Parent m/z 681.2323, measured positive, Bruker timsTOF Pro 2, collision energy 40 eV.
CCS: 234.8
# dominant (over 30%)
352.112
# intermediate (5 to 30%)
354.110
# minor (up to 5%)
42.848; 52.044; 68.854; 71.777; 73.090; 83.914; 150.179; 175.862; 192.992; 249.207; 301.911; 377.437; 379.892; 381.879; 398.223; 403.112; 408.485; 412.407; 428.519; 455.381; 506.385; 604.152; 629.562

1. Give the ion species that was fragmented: [2M+Na]+
2. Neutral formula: C14H20FN3O3S
3. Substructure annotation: amide, sulfonamide, benzene ring, piperazine, aryl fluoride
4. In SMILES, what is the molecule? CN(C)S(=O)(=O)N1CCN(C(=O)Cc2ccccc2F)CC1
5. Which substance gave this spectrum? 4-[2-(2-fluorophenyl)acetyl]-N,N-dimethylpiperazine-1-sulfonamide
